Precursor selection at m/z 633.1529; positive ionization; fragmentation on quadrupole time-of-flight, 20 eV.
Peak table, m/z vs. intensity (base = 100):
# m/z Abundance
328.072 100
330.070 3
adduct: [2M+Na]+
formula: C16H16ClNO3
precursor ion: C32H32Cl2N2NaO6+
